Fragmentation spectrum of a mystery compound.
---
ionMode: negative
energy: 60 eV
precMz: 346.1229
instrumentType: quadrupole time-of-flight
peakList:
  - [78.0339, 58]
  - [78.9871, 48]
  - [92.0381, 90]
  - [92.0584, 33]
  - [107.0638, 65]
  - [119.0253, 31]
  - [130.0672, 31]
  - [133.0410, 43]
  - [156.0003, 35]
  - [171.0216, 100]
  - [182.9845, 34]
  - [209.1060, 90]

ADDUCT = [M-H]-
FORMULA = C17H21N3O3S
NAME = 3-[(2,6-dimethylphenyl)methyl]-1-(4-methanesulfonylpyridin-2-yl)-3-methylurea
SMILES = Cc1cccc(C)c1CN(C)C(=O)Nc1cc(S(C)(=O)=O)ccn1
